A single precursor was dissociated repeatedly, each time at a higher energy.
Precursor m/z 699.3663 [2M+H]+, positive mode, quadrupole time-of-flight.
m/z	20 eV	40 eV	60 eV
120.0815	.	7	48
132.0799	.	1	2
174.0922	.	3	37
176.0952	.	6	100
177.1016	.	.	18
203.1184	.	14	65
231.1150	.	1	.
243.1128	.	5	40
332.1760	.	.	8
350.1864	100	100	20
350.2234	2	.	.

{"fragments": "350.1864 C21H24N3O2+, 243.1128 C14H15N2O2+, 203.1184 C12H15N2O+, 174.0922 C11H12NO+, 120.0815 C8H10N+", "formula": "C21H23N3O2", "smiles": "Cc1ccc(N2CCC(Nc3ccc4c(c3)CCCC(=O)N4)C2=O)cc1"}
